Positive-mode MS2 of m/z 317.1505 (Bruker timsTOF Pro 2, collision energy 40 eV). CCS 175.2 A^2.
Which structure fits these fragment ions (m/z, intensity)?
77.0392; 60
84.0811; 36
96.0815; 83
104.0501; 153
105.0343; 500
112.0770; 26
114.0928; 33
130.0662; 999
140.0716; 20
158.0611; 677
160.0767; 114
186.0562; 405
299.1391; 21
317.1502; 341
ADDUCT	[M+H]+
FORMULA	C17H20N2O4
NAME	3-(hydroxymethyl)-1-(4-methyl-2-phenyl-1,3-oxazole-5-carbonyl)piperidin-3-ol
SMILES	Cc1nc(-c2ccccc2)oc1C(=O)N1CCCC(O)(CO)C1
